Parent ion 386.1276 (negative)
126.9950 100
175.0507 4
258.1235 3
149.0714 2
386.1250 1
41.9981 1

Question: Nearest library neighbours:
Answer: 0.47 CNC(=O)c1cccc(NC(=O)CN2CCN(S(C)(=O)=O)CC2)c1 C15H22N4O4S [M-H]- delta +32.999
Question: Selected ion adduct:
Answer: [M-H]-
Question: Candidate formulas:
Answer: C20H22ClN3O3 (-0.2 ppm), C11H23F5N3O4P (+0.6 ppm), C12H26ClN5O5S (+1.4 ppm), C21H17N5O3 (+4.5 ppm); 56 CHNOPSFCl formulas within 5 ppm
Question: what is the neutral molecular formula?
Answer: C20H22ClN3O3
Question: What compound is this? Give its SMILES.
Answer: CNC(=O)c1cccc(NC(=O)N2CCC(Oc3ccccc3Cl)CC2)c1
Question: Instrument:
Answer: Orbitrap ID-X
Question: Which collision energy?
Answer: 30% (normalized)
